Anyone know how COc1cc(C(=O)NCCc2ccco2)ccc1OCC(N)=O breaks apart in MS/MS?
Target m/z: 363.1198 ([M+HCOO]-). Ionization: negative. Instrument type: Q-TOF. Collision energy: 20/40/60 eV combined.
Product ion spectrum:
- TALL, 30-100%: 317.114
- MEDIUM, 5-30%: 163.028; 178.050; 244.085; 245.071; 260.094
- SHORT, 0-5%: 163.053; 259.112
CCS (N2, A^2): 189.2
